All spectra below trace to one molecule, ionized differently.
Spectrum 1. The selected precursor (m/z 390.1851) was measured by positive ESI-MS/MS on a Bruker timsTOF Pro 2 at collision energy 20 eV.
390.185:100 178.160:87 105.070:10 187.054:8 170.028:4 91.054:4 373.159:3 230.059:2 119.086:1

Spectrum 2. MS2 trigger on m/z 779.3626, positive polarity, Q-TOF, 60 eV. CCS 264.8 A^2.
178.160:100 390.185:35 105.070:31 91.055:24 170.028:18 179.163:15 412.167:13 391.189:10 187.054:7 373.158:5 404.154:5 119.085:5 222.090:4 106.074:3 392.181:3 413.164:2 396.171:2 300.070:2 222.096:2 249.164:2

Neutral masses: 389.1778 from 390.1851 as [M+H]+, 389.1777 from 779.3626 as [2M+H]+.
FORMULA: C20H27N3O3S
FRAGMENTS: from the [M+H]+ precursor, 373.159 C20H25N2O3S+; 178.160 C12H20N+; 170.028 C7H8NO2S+; 105.070 C8H9+; 91.054 C7H7+
SMILES: CC(C)C(CNC(=O)NCc1cccc(S(N)(=O)=O)c1)Cc1ccccc1
